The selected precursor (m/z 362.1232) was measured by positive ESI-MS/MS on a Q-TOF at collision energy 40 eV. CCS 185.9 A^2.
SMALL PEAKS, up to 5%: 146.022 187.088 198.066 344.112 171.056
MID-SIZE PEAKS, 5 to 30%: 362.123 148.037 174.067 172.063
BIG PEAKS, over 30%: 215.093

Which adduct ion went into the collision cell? [M+H]+. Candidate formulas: C17H14F3N5O (+2.4 ppm), C13H20ClF4N3O2 (-5.8 ppm), C14H15N7O5 (+6.8 ppm), C16H22ClF2N3S (-8.8 ppm); 87 CHNOPSFCl formulas within 10 ppm. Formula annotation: C17H14F3N5O. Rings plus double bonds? 12. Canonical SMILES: Cc1cc(C)n(-c2ccc(NC(=O)c3ccc(C(F)(F)F)cn3)cn2)n1.
